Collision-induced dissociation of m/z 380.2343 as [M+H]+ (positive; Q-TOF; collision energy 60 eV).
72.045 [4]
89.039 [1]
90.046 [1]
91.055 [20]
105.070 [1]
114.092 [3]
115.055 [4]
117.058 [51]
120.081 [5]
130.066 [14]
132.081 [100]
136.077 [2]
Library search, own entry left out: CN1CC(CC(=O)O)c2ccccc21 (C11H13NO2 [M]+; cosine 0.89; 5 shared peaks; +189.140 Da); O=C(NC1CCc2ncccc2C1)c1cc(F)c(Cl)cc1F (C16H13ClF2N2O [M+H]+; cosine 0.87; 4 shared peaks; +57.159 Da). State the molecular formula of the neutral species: C23H29N3O2. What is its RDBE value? 11. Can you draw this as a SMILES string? CCCN(C(=O)CCNC(=O)Cc1ccccc1)C1CCCc2cccnc21.
